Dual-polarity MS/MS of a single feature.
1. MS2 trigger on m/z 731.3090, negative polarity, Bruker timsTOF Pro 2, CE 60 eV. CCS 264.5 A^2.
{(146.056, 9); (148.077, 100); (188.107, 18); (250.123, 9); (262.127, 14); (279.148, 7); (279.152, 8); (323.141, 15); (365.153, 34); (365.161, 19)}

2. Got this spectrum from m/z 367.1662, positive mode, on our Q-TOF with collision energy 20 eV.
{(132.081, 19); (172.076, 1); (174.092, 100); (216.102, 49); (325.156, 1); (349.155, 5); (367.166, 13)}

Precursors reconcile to 366.1581 from 731.3090 as [2M-H]-; 366.1589 from 367.1662 as [M+H]+.
Formula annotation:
C21H22N2O4
Exercise: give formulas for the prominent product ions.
from the [2M-H]- precursor, 323.141 C19H19N2O3-; 279.152 C18H19N2O-; 250.123 C17H16NO-; 188.107 C12H14NO-; 148.077 C9H10NO-
Assigned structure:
N1(C(C)=O)CCc2ccccc2C1CC(=O)NCc1cccc(C(=O)O)c1
What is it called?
3-{[2-(2-acetyl-1,2,3,4-tetrahydroisoquinolin-1-yl)acetamido]methyl}benzoic acid
